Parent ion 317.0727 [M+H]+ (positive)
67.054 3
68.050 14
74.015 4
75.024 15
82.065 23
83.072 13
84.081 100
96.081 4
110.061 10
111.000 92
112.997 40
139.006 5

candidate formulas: C12H9FN8S (-0.2 ppm), C13H17ClN2O3S (+1.8 ppm), C18H14ClFO2 (-3.8 ppm), C13H20Cl2F2S (+7.4 ppm), C13H14ClFN2O4 (+8.9 ppm); 77 CHNOPSFCl formulas within 10 ppm
formula: C13H17ClN2O3S
fragments: 111.000 C6H4Cl+; 84.081 C5H10N+; 82.065 C5H8N+; 75.024 C6H3+; 68.050 C4H6N+
rdbe: 6
smiles: NC1CCCN(C(=O)CS(=O)(=O)c2ccc(Cl)cc2)C1
name: 1-(3-aminopiperidin-1-yl)-2-(4-chlorobenzenesulfonyl)ethan-1-one
instrument: Bruker timsTOF Pro 2
collision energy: 60 eV
ccs: 170.0
